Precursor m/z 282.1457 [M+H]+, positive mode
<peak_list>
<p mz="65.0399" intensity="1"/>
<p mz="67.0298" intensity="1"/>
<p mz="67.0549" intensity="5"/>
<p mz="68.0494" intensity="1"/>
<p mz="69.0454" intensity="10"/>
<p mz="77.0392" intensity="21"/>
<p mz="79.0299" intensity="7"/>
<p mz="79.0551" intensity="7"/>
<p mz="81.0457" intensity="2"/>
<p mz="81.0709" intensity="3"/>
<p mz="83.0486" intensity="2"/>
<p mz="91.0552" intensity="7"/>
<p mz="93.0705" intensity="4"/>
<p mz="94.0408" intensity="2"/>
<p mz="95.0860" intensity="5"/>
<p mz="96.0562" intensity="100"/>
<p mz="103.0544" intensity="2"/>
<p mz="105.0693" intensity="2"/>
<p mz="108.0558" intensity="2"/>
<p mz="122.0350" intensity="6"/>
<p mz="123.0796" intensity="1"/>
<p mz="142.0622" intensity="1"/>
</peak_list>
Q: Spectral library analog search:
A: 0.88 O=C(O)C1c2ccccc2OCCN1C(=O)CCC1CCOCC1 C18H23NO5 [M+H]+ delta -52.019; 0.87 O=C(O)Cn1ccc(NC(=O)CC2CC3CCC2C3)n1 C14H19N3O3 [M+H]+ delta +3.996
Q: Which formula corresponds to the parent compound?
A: C13H19N3O4
Q: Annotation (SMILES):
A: n1(CC(=O)O)ccc(NC(=O)CCC2CCOCC2)n1
Q: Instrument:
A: Bruker timsTOF Pro 2
Q: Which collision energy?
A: 60 eV
Q: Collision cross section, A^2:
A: 173.9
